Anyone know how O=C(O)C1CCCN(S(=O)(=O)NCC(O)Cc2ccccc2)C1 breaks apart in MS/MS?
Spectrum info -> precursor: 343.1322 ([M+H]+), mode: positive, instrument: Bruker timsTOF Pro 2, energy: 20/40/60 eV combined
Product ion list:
84.0815 [167]
91.0547 [391]
115.0551 [237]
117.0706 [999]
164.0380 [308]
192.0334 [157]
221.0596 [210]
307.1110 [190]
